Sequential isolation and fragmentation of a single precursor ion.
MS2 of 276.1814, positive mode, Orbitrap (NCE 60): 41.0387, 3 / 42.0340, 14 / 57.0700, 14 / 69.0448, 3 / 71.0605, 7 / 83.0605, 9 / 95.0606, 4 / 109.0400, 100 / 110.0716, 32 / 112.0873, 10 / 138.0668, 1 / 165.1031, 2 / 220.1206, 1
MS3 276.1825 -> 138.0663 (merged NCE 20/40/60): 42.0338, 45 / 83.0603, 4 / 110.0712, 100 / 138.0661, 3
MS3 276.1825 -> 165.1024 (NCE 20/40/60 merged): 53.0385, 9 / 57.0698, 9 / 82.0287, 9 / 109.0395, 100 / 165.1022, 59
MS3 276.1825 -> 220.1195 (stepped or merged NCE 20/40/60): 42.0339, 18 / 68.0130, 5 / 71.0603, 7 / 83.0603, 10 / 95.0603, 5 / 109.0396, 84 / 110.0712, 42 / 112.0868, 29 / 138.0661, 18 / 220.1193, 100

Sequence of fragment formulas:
C14H22N5O+ -(C8H14N2)-> C6H8N3O+
C14H22N5O+ -(C5H9N3)-> C9H13N2O+
C14H22N5O+ -(C4H8)-> C10H14N5O+
adduct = [M+H]+
formula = C14H21N5O
smiles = Cc1c(C(=O)N(C)c2cnn(C)c2)cnn1CC(C)C
